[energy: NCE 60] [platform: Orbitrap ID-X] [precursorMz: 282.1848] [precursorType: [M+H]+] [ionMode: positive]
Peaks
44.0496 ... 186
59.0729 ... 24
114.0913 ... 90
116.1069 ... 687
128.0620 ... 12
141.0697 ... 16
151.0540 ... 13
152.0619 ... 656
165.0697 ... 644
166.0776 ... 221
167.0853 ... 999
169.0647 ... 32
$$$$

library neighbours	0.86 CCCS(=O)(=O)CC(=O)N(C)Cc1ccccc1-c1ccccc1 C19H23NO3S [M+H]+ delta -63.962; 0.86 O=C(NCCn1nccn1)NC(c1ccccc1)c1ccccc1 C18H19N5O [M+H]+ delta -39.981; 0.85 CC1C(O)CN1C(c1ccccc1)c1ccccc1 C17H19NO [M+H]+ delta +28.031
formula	C19H23NO
precursor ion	C19H24NO+
fragments	167.0853 C13H11+; 165.0697 C13H9+; 116.1069 C6H14NO+
class	Benzene and substituted derivatives / Diphenylmethanes
name	diphenylpyraline
smiles	CN1CCC(OC(c2ccccc2)c2ccccc2)CC1
